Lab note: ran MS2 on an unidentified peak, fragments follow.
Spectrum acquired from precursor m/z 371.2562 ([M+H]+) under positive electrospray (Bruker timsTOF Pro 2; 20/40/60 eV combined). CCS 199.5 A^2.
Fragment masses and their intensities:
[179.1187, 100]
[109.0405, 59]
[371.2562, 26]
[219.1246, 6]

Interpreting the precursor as [M+H]+ gives M = 371.2562 - 1.0073, i.e. 370.2489 Da.
Note: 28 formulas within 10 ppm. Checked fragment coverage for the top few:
C17H31FN6O2 -0.9 ppm, 96%
C12H32ClFN10 +1.4 ppm, 100%
C20H30N6O +2.2 ppm, 100%
C18H35N4O2P -2.3 ppm, 96%
C19H34N2O5 +5.8 ppm, 100%
Equally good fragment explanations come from C20H30N6O and C19H34N2O5. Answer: C20H30N6O, with +2.2 ppm error and RDBE 9.
Product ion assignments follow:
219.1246 C11H15N4O+, loss of C9H16N2
179.1187 C10H15N2O+, loss of C10H16N4
109.0405 C5H5N2O+, loss of C15H26N4
Observed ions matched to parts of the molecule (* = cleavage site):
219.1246 *C(=O)N1CCC(N(C)c2cccnn2)CC1
179.1187 *C(=O)c1cnn(CCC(C)C)c1C
109.0405 *C(=O)c1cnn(*)c1C
The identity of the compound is Cc1c(C(=O)N2CCC(N(C)c3cccnn3)CC2)cnn1CCC(C)C, formula C20H30N6O.
